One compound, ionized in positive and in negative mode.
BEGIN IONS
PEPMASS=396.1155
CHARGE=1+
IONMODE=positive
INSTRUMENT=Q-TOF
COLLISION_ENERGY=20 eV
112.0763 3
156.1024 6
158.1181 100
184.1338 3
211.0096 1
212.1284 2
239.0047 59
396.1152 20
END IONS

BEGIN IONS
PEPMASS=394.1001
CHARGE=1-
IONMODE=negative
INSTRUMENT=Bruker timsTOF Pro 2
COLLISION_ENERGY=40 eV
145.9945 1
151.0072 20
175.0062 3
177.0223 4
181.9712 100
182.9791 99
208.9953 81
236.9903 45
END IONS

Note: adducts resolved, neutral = 395.1082 from 396.1155 as [M+H]+, 395.1074 from 394.1001 as [M-H]-.
What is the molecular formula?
C18H22ClN3O3S
Which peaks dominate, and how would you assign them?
from the [M+H]+ precursor, 239.0047 C10H8ClN2OS+, 158.1181 C8H16NO2+, 156.1024 C8H14NO2+, 112.0763 C6H10NO+
Translate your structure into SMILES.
CCOC(=O)C1CCN(C(=O)C(C)Sc2nc3ccc(Cl)cc3[nH]2)CC1
